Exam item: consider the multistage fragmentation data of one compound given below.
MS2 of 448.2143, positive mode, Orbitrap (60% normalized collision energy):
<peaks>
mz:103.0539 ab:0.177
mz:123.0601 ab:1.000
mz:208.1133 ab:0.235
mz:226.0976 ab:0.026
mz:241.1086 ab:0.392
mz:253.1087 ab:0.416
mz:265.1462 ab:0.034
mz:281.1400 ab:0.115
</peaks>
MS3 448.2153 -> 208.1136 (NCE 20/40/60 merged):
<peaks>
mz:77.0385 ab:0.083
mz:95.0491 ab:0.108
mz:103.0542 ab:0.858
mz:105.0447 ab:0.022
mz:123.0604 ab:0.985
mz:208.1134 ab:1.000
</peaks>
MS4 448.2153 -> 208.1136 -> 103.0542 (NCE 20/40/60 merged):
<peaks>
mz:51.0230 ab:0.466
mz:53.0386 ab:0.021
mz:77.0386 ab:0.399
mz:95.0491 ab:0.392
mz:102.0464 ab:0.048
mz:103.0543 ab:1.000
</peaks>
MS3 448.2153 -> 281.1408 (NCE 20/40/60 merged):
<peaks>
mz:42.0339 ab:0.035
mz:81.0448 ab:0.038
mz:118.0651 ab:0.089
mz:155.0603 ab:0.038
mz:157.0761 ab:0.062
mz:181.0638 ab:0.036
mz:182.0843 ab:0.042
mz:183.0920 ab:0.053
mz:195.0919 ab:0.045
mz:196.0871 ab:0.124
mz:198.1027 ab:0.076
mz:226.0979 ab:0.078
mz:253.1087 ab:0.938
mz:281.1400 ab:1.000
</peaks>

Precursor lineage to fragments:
C25H27FN5O2+ -(C13H12N4O)-> C12H15FNO+ -(C4H8FNO)-> C8H7+
adduct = [M+H]+
formula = C25H26FN5O2
smiles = Cc1ccc(-n2cc3c(C)nn(CCCC(=O)NCCc4ccc(F)cc4)c(=O)c3n2)cc1
name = K-Ras-PDEdelta-IN-1
